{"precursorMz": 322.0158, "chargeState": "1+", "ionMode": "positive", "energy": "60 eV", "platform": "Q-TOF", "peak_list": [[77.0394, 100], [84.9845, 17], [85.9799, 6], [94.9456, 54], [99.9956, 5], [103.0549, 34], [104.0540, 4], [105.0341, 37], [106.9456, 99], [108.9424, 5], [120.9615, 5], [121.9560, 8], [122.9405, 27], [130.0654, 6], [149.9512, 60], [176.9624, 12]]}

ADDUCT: [M+H]+
NEUTRAL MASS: 321.0072
FORMULA: C14H9Cl2N3O2
GROUPS: benzene ring; aryl chloride
SMILES: O=c1c(Cl)c(Cl)cnn1Cc1cc(-c2ccccc2)on1
